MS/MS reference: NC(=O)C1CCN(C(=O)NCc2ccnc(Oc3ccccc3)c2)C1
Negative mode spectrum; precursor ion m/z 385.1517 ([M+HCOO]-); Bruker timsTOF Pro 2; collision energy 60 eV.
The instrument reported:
      m/z Abundance assignment
=============================
  70.0298        16   C3H4NO-
  92.0498         2    C6H6N-
  93.0368        15
 111.0557         5  C5H7N2O-
 113.0722       100  C5H9N2O-
 170.0619         8  C11H8NO-
